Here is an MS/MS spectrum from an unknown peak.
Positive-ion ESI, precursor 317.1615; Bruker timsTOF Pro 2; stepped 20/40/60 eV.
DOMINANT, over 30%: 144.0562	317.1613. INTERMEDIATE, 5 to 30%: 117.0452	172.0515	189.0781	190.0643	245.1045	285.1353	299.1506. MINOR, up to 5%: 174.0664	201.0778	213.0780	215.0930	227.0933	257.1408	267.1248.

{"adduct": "[M+H]+", "formula": "C16H20N4O3", "smiles": "COC1CN(C(=O)c2ccnc(-c3ncc[nH]3)c2)C(C)(CO)C1"}
